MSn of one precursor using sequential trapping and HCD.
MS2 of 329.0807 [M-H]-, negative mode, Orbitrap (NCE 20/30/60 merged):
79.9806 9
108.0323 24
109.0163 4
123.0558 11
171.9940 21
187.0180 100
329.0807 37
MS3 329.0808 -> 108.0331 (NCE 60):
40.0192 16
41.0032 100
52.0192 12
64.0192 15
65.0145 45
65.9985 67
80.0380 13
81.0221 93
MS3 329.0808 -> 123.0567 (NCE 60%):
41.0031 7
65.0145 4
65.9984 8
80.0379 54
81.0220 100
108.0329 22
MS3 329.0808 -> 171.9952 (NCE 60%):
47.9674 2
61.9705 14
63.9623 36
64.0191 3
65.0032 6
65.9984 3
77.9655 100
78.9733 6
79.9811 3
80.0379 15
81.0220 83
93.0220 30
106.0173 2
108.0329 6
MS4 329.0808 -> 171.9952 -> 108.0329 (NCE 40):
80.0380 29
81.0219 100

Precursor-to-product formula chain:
C13H17N2O6S- -(C8H13O3)-> C5H4N2O3S-
formula: C13H18N2O6S
smiles: COc1cncc(S(=O)(=O)NCC2(C(=O)O)CCOCC2)c1
